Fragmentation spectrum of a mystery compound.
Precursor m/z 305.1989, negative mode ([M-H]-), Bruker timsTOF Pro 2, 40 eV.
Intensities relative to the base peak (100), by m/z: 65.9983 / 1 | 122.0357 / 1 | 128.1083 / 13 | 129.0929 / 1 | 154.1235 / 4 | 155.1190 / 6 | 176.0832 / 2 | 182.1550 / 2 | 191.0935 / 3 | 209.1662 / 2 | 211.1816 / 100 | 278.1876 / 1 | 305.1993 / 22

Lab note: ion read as [M-H]-, so M = 305.1989 + 1.0073 = 306.2062 Da.
Formula: C16H26N4O2, +2.0 ppm, RDBE 6 (one of 12 candidates at 10 ppm).
Key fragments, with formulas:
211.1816 C12H23N2O-, loss of C4H2N2O
155.1190 C8H15N2O-, loss of C8H10N2O
154.1235 C9H16NO-, loss of C7H9N3O
128.1083 C7H14NO-, loss of C9H11N3O
Assign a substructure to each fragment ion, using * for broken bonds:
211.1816 *N1CCC(NC(=O)C(C)C(C)(C)C)CC1
155.1190 *C(C)C(=O)NC1CCN(*)CC1
128.1083 *NC(=O)C(C)C(C)(C)C
Answer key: 2,3,3-trimethyl-N-[1-(1H-pyrazole-4-carbonyl)piperidin-4-yl]butanamide (C16H26N4O2); SMILES CC(C(=O)NC1CCN(C(=O)c2cn[nH]c2)CC1)C(C)(C)C
